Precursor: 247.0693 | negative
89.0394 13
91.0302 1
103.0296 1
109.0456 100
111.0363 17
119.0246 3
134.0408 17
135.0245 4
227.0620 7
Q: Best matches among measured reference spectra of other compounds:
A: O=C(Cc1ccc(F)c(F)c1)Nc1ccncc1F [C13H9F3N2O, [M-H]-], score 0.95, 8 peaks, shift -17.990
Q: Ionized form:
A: [M-H]-
Q: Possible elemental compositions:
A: C5H12ClF3N6 (+0.7 ppm), C8H8N8O2 (-1.8 ppm), C13H10F2N2O (+1.8 ppm), C10H11F3N2O2 (-2.8 ppm), C11H15F2O2P (-4.8 ppm); 19 CHNOPSFCl formulas within 10 ppm
Q: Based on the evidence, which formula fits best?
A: C13H10F2N2O
Q: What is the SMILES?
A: O=C(Cc1cccc(F)c1)Nc1ccncc1F
Q: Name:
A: 2-(3-fluorophenyl)-N-(3-fluoropyridin-4-yl)acetamide
Q: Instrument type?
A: Bruker timsTOF Pro 2
Q: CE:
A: 40 eV
Q: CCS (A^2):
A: 153.8
